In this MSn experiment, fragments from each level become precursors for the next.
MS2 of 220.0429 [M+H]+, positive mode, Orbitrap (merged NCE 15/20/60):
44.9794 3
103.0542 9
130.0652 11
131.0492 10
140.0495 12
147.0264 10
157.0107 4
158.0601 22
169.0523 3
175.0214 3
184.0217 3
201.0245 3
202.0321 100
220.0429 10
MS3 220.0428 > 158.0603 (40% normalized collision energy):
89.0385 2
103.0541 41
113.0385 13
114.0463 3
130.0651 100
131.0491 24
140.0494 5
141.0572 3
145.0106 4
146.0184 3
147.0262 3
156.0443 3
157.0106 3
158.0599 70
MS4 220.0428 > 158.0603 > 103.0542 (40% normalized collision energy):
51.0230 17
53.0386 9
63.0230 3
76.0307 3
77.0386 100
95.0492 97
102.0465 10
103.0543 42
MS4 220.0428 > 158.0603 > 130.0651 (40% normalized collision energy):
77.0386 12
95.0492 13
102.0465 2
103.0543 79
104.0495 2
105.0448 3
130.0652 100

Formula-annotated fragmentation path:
C11H10NO2S+ -(CH2OS)-> C10H8NO+ -(C2HNO)-> C8H7+
C11H10NO2S+ -(CH2OS)-> C10H8NO+ -(CO)-> C9H8N+
Formula: C11H9NO2S
Smiles: c1nc(C(=O)O)c(Cc2ccccc2)s1
